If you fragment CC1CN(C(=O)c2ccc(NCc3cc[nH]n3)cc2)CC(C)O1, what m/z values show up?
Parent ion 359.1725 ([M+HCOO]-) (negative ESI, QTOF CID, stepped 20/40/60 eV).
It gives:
# STRONG (> 30 %)
233.1301 [C13H17N2O2-]	313.1693 [C17H21N4O2-]
# MEDIUM (5–30 %)
314.1668
# WEAK (≤ 5 %)
90.0349 [C6H4N-]	91.0453	118.0657 [C8H8N-]	120.0448 [C7H6NO-]	189.1020 [C11H13N2O-]
CCS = 194.3
